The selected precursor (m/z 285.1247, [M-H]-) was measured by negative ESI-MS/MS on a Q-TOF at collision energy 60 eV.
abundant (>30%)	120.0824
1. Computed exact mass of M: 286.1317
2. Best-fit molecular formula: C16H18N2O3
3. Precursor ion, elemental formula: C16H17N2O3-
4. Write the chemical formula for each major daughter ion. 120.0824 C8H10N-
5. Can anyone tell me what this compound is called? N-(3,5-dimethylphenyl)-3-[(furan-2-yl)formamido]propanamide
6. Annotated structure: Cc1cc(C)cc(NC(=O)CCNC(=O)c2ccco2)c1
